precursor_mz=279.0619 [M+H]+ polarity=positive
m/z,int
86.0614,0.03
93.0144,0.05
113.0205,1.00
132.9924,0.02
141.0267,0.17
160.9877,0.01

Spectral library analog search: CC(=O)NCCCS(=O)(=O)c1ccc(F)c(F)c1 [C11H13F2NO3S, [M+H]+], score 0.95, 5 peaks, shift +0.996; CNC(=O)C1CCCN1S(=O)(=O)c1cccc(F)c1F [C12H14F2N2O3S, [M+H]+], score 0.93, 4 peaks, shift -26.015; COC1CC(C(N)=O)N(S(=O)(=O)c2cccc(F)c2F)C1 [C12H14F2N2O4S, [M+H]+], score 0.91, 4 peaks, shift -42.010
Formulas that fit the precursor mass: C18H8F2O (+1.1 ppm), C10H12F2N2O3S (+3.4 ppm), C7H11ClF4N4O (-4.1 ppm), C9H14ClF3O4 (+4.9 ppm), C13H11FN2O2S (+7.5 ppm); 54 CHNOPSFCl formulas within 10 ppm
Formula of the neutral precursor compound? C10H12F2N2O3S
Enter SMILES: CC(=O)NCCNS(=O)(=O)c1ccc(F)c(F)c1
MS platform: Bruker timsTOF Pro 2
Energy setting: 60 eV
CCS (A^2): 158.8
